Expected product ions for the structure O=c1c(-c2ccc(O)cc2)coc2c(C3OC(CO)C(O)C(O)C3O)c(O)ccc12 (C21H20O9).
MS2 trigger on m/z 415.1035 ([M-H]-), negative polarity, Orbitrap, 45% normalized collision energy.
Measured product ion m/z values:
253.050 3 C15H9O4-
267.065 100 C16H11O4-
277.050 11 C17H9O4-
295.060 38 C17H11O5-
307.060 3 C18H11O5-
